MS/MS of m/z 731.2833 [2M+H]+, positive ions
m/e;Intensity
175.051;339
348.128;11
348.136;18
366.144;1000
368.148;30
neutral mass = 365.1376
formula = C20H19N3O4
fragments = 366.144 C20H20N3O4+; 175.051 C9H7N2O2+
smiles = Cn1c(=O)[nH]c2ccc(C(=O)N3CC(C(=O)O)C(c4ccccc4)C3)cc21
instrument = Bruker timsTOF Pro 2
collision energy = 40 eV
ccs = 265.5
